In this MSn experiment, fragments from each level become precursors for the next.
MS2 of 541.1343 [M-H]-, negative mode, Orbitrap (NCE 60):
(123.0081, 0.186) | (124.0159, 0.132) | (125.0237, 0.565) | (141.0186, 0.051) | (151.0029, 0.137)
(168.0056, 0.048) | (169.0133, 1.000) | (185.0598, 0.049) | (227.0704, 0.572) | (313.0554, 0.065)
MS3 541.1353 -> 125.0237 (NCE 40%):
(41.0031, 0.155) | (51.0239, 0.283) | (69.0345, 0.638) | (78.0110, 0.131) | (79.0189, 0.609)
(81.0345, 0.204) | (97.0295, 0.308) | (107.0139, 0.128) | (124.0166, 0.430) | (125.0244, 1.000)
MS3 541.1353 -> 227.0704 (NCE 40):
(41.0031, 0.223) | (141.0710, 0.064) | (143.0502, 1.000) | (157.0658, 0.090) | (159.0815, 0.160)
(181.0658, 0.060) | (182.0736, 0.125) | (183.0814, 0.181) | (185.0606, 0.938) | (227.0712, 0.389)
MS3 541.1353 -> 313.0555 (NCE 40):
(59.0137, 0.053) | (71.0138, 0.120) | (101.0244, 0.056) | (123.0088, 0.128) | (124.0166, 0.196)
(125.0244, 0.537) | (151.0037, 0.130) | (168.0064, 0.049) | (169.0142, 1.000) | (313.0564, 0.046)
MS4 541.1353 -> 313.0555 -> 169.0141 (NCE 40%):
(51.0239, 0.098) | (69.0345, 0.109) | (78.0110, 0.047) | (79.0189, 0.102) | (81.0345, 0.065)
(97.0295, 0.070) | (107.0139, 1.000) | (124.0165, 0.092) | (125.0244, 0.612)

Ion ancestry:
C27H25O12- -(C21H20O9)-> C6H5O3-
C27H25O12- -(C13H14O9)-> C14H11O3-
C27H25O12- -(C14H12O3)-> C13H13O9- -(C6H8O4)-> C7H5O5-
Candidate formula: C27H26O12
2D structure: c1c(C(=O)OCC2OC(Oc3ccc(C=Cc4cc(O)cc(O)c4)cc3)C(O)C(O)C2O)cc(O)c(O)c1O
Library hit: Resveratrol 4'-(6-galloylglucoside)
